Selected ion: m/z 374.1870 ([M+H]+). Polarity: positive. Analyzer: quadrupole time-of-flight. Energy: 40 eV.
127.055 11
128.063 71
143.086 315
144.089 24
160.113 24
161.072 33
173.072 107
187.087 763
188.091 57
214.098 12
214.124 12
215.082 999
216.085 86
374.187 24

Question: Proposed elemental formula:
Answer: C23H23N3O2
Question: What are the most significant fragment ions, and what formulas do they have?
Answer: 215.082 C12H11N2O2+, 187.087 C11H11N2O+, 173.072 C10H9N2O+, 143.086 C11H11+, 128.063 C10H8+
Question: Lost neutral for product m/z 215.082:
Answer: C11H13N
Question: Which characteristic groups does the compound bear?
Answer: amide; benzene ring; piperidine; pyrimidine
Question: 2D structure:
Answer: O=C(CCCc1nc2ccccc2c(=O)[nH]1)N1CC2CCC1c1ccccc12
